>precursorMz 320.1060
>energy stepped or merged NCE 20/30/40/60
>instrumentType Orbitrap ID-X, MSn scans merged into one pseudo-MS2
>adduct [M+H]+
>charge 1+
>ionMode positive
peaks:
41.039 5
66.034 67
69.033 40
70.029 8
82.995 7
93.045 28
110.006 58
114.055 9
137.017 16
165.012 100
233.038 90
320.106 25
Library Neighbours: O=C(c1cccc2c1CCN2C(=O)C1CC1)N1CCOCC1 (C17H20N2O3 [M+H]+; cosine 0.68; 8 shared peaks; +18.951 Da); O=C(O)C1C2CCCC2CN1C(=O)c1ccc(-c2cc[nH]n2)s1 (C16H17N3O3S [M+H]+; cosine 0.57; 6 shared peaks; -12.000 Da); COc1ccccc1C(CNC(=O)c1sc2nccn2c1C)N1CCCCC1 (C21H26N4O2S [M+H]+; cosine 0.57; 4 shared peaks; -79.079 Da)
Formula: C15H17N3O3S
Fragments: 233.038 C11H9N2O2S+, 165.012 C7H5N2OS+, 66.034 C4H4N+
Smiles: Cc1c(C(=O)N2CCOCC2)sc(NC(=O)C2CC2)c1C#N
